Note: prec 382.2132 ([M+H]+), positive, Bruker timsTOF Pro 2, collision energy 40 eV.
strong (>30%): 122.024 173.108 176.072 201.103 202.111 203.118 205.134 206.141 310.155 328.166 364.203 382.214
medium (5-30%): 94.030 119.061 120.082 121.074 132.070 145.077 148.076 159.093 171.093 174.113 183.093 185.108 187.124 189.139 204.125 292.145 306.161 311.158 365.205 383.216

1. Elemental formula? C22H27N3O3
2. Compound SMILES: C1CN(c2ccccc2NC(=O)c2ccnc(OC3CCC3)c2)CCC1CO
